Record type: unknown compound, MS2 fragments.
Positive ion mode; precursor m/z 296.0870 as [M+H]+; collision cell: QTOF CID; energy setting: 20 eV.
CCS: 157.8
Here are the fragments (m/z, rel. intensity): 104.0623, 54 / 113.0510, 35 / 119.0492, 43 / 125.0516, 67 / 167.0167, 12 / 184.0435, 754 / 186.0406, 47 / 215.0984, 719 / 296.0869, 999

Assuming [M+H]+, what neutral mass results? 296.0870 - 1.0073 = 295.0797 Da.
Taking C13H14FN3O2S from the 40 candidates at 10 ppm (+2.2 ppm error, RDBE 8).
Interpretation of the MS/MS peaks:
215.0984 C13H12FN2+, loss of H3NO2S
184.0435 C8H10NO2S+, loss of C5H5FN2
125.0516 C6H6FN2+, loss of C7H9NO2S
113.0510 C5H6FN2+, loss of C8H9NO2S
The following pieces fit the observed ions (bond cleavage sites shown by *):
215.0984 *Cc1ccc(CNc2ncccc2F)cc1
184.0435 *Cc1ccc(CS(N)(=O)=O)cc1
125.0516 *CNc1ncccc1F
113.0510 *Nc1ncccc1F
Compound: NS(=O)(=O)Cc1ccc(CNc2ncccc2F)cc1; Formula: C13H14FN3O2S
